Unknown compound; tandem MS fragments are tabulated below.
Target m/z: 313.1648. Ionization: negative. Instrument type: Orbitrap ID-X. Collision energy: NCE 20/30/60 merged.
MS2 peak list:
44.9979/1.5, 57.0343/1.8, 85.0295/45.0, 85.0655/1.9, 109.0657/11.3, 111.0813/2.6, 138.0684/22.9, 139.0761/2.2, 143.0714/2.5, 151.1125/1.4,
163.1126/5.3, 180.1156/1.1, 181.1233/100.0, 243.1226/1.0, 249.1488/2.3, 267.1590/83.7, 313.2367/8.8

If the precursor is [M+HCOO]-, then M = 313.1648 - 44.9982 = 268.1666 Da.
Note: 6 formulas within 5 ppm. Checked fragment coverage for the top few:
C9H25N4O3P +0.6 ppm, 95%
C16H25FS +1.9 ppm, 98%
C13H26F2OS -2.4 ppm, 50%
C8H21FN6O3 +2.5 ppm, 94%
C15H24O4 -3.2 ppm, 100%
C15H24O4 accounts for m/z 143.0714 as C7H11O3-, something the runner-up C16H25FS cannot do.
Record: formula C15H24O4; mass accuracy -3.2 ppm; RDBE 4; chosen by fragment support.
Peak-by-peak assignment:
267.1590 C15H23O4-, loss of formic acid from the adduct (CH2O2)
181.1233 C11H17O2-, loss of C5H8O4
163.1126 C11H15O-, loss of C5H10O5
138.0684 C8H10O2-, loss of C8H15O4
109.0657 C7H9O-, loss of C9H16O5
85.0295 C4H5O2-, loss of C12H20O4
Assign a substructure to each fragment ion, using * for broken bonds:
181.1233 *C1(C(=O)C(C)C)CCC(C)C(=O)C1
138.0684 *C(=O)C1(*)CCC(C)C(=O)C1
109.0657 *C1(*)CCC(C)C(=O)C1
85.0295 *C(C)CC(=O)O
Structural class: Monoterpenoids
This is Acoric acid (C15H24O4): CC(C)C(=O)C1(C(C)CC(=O)O)CCC(C)C(=O)C1
